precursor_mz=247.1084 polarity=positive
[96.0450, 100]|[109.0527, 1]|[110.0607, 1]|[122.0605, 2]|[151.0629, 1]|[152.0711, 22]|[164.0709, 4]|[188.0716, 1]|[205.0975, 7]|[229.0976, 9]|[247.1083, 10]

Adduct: [M+H]+. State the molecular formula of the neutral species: C13H14N2O3. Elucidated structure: CC(=O)Nc1ccc(OCc2ncc(C)o2)cc1. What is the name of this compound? N-{4-[(5-methyl-1,3-oxazol-2-yl)methoxy]phenyl}acetamide. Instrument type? Bruker timsTOF Pro 2. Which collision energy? 20 eV. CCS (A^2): 154.2.
